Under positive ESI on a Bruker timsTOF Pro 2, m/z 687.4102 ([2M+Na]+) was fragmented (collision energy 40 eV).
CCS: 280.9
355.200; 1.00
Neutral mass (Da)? 332.2100
Molecular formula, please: C19H28N2O3
Exercise: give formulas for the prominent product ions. 355.200 C19H28N2NaO3+
